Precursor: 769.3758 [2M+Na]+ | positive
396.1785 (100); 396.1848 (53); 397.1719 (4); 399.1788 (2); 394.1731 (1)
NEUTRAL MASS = 373.1914
FORMULA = C19H24FN5O2
PRECURSOR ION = C38H48F2N10NaO4+
INSTRUMENT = Bruker timsTOF Pro 2
COLLISION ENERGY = 40 eV
CCS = 279.9
